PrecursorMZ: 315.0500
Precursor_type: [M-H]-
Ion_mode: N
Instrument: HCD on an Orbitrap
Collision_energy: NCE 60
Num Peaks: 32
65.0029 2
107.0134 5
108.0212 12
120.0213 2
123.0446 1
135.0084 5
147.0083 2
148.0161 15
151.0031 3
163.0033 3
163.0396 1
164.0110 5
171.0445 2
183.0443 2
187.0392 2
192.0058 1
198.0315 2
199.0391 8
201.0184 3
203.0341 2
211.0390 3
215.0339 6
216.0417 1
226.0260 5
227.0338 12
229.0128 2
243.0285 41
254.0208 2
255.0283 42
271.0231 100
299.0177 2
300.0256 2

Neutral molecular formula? C16H12O7
Annotate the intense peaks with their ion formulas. 271.0231 C14H7O6-, 255.0283 C14H7O5-, 164.0110 C8H4O4-, 163.0033 C8H3O4-, 151.0031 C7H3O4-, 148.0161 C8H4O3-, 108.0212 C6H4O2-, 107.0134 C6H3O2-
Which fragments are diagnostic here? 151.0031 = flavonoid A-ring RDA ion (1,3A-)
Rings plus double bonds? 11
So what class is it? Phenylpropanoids and polyketides > Flavonoids > O-methylated flavonoids
Anyone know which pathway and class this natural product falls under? Shikimates and Phenylpropanoids; Flavonoids
Give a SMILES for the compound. COc1c(-c2ccc(O)c(O)c2)oc2cc(O)cc(O)c2c1=O
Record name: 3-O-Methylquercetin
Known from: Cistus laurifolius, Vitex polygama, among others
